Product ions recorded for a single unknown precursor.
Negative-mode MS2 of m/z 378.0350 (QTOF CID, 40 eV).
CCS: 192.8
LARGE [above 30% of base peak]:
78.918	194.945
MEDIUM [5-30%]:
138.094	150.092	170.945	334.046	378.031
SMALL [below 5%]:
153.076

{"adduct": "[M-H]-", "formula": "C17H18BrNO4", "groups": "carboxylic acid; amide; benzene ring; piperidine; furan; aryl bromide", "smiles": "O=C(O)CCC1CCCN(C(=O)c2cc3cccc(Br)c3o2)C1"}
